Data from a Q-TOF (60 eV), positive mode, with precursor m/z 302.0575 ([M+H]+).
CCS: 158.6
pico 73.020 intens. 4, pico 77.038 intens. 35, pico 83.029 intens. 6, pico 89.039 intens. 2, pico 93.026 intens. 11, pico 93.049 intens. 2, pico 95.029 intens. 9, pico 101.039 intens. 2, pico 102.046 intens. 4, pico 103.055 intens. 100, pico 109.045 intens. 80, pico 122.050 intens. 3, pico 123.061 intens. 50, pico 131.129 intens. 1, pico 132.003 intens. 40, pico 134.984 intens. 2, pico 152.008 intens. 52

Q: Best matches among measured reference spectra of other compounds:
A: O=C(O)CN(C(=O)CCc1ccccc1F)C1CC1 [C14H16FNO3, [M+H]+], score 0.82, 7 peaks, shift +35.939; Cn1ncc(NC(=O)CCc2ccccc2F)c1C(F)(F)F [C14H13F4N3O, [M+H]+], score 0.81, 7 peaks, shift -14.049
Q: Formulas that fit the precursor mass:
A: C12H10F3N3OS (+1.8 ppm), C12H7F4N3O2 (+9.2 ppm), C8H17Cl2N5OS (-9.5 ppm); 56 CHNOPSFCl formulas within 10 ppm
Q: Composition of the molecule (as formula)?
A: C12H10F3N3OS
Q: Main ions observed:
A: 152.008 C3H4F2N3S+; 132.003 C3H3FN3S+; 123.061 C8H8F+; 103.055 C8H7+; 95.029 C6H4F+; 77.038 C6H5+
Q: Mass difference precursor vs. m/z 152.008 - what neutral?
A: C9H7FO
Q: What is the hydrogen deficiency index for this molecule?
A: 8
Q: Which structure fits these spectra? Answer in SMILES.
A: O=C(CCc1ccccc1F)Nc1nnc(C(F)F)s1
Q: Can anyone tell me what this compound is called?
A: N-[5-(difluoromethyl)-1,3,4-thiadiazol-2-yl]-3-(2-fluorophenyl)propanamide
